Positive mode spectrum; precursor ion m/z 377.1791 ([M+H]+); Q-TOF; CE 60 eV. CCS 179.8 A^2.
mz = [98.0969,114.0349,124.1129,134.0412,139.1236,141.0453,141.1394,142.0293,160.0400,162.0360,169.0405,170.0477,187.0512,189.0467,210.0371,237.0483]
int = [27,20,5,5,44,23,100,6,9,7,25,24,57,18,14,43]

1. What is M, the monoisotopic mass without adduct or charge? 376.1711
2. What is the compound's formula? C19H22F2N4O2
3. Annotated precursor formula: C19H23F2N4O2+
4. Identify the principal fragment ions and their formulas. 237.0483 C11H7F2N2O2+; 187.0512 C10H7N2O2+; 170.0477 C10H6N2O+; 141.1394 C8H17N2+; 139.1236 C8H15N2+; 124.1129 C8H14N+; 98.0969 C6H12N+
5. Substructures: amide, tertiary amine, benzene ring, piperidine, piperazine, pyrazole
6. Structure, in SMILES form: O=C(c1c[nH]nc1-c1cccc(OC(F)F)c1)N1CCN2CCCCC2C1
